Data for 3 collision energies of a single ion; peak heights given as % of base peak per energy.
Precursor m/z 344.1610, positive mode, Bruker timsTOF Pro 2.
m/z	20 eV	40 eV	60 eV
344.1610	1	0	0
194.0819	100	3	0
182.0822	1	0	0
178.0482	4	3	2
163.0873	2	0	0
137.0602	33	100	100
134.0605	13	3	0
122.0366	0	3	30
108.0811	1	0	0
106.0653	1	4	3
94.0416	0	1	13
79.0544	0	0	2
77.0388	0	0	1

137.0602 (C8H9O2+) becomes the base peak at high energy, while 194.0819 (C10H12NO3+) holds that role at low energy.
What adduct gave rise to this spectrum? [M+H]+. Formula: C18H21N3O4. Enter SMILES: COc1cc(CNC(=O)c2cccn2C2CC2)ccc1OCC(N)=O. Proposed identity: N-{[4-(carbamoylmethoxy)-3-methoxyphenyl]methyl}-1-cyclopropyl-1H-pyrrole-2-carboxamide.
